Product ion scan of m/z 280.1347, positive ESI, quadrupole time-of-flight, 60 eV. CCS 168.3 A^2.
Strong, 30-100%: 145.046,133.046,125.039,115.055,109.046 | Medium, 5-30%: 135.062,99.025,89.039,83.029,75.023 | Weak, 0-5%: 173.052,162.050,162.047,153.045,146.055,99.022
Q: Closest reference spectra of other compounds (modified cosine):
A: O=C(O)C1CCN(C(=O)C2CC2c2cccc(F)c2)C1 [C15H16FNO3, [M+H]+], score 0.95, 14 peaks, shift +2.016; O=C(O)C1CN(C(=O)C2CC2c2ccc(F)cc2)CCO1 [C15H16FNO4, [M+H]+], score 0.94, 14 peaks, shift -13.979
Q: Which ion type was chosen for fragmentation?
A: [M+H]+
Q: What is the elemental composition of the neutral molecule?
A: C15H18FNO3
Q: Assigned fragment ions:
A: 145.046 C10H6F+, 135.062 C9H8F+, 133.046 C9H6F+, 109.046 C7H6F+, 75.023 C6H3+
Q: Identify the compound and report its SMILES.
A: O=C(NCC1COCCO1)C1CC1c1cccc(F)c1
Q: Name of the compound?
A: N-[(1,4-dioxan-2-yl)methyl]-2-(3-fluorophenyl)cyclopropane-1-carboxamide
